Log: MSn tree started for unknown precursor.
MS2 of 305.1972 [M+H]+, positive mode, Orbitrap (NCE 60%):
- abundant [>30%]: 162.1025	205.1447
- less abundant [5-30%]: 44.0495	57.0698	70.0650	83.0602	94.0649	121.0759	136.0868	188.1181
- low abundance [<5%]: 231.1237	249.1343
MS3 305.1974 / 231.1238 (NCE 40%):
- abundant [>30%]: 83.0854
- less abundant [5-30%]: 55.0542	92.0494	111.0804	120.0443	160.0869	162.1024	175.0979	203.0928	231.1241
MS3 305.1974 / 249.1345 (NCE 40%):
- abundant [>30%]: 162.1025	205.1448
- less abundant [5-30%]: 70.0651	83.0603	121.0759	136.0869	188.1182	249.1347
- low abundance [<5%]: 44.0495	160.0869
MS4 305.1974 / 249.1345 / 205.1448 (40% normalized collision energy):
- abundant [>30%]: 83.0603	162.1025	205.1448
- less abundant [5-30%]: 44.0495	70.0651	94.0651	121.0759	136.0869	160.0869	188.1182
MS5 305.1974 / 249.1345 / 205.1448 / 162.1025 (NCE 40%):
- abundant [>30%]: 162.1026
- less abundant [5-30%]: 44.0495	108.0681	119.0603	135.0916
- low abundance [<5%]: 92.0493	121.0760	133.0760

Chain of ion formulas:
C16H25N4O2+, minus C4H10O gives C12H15N4O+
C16H25N4O2+, minus C4H8 gives C12H17N4O2+, minus CO2 gives C11H17N4+, minus C2H5N gives C9H12N3+
MolecularFormula:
C16H24N4O2
Enter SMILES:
O=C(OC(C)(C)C)N1CCN(c2ccc(C3CC3)nn2)CC1
